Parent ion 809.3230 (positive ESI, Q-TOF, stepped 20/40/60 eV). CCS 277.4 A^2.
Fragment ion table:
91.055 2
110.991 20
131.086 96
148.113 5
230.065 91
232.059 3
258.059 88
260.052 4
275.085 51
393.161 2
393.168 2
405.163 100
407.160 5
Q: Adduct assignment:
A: [2M+H]+
Q: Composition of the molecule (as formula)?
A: C24H24N2O2S
Q: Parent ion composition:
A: C48H49N4O4S2+
Q: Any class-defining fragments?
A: 91.055 = benzyl/tropylium
Q: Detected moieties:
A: amide, benzene ring, thiophene
Q: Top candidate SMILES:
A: O=C(NC(Cc1ccccc1)C(=O)NC1CCCc2ccccc21)c1cccs1
Q: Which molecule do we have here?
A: 3-phenyl-N-(1,2,3,4-tetrahydronaphthalen-1-yl)-2-[(thiophen-2-yl)formamido]propanamide
